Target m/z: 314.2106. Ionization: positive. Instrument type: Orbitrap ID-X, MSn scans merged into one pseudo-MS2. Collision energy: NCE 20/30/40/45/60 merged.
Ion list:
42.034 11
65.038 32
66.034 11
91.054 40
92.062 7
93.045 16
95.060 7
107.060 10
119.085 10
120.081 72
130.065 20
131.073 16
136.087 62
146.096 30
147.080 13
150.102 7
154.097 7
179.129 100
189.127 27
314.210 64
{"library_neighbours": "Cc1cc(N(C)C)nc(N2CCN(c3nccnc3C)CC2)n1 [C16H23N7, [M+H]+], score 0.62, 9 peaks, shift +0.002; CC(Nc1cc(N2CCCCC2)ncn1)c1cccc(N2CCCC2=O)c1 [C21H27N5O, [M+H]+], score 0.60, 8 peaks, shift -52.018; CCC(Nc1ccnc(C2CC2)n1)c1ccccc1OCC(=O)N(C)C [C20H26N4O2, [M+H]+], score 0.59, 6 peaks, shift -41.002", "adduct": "[M+H]+", "formula": "C20H27NO2", "fragments": "189.127 C13H17O+; 146.096 C10H12N+; 130.065 C9H8N+; 120.081 C8H10N+; 91.054 C7H7+", "diagnostic_ions": "91.054 = benzyl/tropylium", "smiles": "Cc1ccc(NCC(O)COc2cc(C)ccc2C(C)C)cc1"}
